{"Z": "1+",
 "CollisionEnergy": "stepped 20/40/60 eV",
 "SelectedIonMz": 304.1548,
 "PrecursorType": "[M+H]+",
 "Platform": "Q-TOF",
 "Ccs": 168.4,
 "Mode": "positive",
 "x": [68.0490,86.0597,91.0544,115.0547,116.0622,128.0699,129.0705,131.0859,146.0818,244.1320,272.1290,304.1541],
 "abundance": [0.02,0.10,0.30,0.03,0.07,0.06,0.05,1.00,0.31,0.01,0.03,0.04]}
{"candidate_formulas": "C17H21NO4 (+1.5 ppm), C7H23Cl2N9 (+7.2 ppm), C17H22ClN3 (-8.9 ppm), C14H25NO4S (-9.6 ppm); 23 CHNOPSFCl formulas within 10 ppm", "formula": "C17H21NO4", "precursor_ion": "C17H22NO4+", "smiles": "c1ccc2c(c1)C(C(=O)NC1(C(=O)OC)CC(O)C1)CCC2"}
